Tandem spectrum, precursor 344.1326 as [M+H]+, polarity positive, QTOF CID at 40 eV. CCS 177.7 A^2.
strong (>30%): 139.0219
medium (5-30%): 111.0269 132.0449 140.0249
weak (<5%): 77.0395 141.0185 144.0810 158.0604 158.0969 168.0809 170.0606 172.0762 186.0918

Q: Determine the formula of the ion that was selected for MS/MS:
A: C19H22NO3S+
Q: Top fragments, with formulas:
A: 139.0219 C7H7OS+; 132.0449 C8H6NO+; 111.0269 C6H7S+
Q: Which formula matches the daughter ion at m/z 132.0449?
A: C8H6NO+
Q: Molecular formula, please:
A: C19H21NO3S
Q: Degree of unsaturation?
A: 10
Q: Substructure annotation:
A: carboxylic acid; amide; benzene ring; thiophene
Q: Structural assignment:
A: Cc1cc(C(=O)N2CC(CCC(=O)O)Cc3ccccc32)c(C)s1
Q: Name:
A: 3-[1-(2,5-dimethylthiophene-3-carbonyl)-1,2,3,4-tetrahydroquinolin-3-yl]propanoic acid
